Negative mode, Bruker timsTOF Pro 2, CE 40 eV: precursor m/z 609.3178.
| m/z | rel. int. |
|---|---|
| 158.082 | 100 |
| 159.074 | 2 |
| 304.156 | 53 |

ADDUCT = [2M-H]-
NEUTRAL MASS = 305.1627
FORMULA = C17H23NO4
PRECURSOR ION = C34H45N2O8-
SMILES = CCc1ccc(CC(=O)N(CC(=O)O)C2CCOCC2)cc1
